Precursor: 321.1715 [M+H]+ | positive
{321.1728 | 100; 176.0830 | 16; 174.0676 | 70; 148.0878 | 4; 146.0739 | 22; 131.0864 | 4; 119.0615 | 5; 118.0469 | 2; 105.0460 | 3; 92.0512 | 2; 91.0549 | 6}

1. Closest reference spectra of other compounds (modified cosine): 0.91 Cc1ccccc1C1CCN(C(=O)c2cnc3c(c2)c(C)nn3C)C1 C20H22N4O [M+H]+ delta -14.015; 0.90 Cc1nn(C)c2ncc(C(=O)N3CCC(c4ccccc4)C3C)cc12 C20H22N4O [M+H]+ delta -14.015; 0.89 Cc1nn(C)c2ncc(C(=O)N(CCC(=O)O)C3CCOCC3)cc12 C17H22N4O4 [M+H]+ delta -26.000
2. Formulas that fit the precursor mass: C16H29FOS2 (-0.5 ppm), C19H20N4O (+1.6 ppm), C8H23ClF2N8O (-2.9 ppm), C15H26ClFN2O2 (-7.7 ppm); 31 CHNOPSFCl formulas within 10 ppm
3. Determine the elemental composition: C19H20N4O
4. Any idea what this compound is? 1-{1,3-dimethyl-1H-pyrazolo[3,4-b]pyridine-5-carbonyl}-3-phenylpyrrolidine
5. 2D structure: C(=O)(c1cnc2c(c1)c(C)nn2C)N1CCC(c2ccccc2)C1
6. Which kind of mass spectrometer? Bruker timsTOF Pro 2
7. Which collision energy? stepped 20/40/60 eV
8. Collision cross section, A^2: 182.4
